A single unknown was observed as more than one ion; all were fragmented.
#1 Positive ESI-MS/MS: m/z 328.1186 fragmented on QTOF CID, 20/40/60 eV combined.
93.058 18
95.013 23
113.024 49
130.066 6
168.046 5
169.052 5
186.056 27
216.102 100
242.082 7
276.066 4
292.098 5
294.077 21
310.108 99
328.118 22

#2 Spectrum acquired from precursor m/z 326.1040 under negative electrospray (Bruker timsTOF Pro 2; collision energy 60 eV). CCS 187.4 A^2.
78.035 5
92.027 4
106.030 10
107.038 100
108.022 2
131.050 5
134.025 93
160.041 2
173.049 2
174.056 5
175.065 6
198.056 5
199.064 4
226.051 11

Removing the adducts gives 327.1113 from 328.1186 as [M+H]+; 327.1113 from 326.1040 as [M-H]-.
FORMULA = C18H17NO5
FRAGMENTS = from the [M-H]- precursor, 226.051 C13H8NO3-; 175.065 C10H9NO2-; 134.025 C7H4NO2-; 107.038 C6H5NO-; 106.030 C6H4NO-
NAME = 1-{[4-(3-methoxyphenoxy)phenyl]carbamoyl}cyclopropane-1-carboxylic acid
SMILES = COc1cccc(Oc2ccc(NC(=O)C3(C(=O)O)CC3)cc2)c1
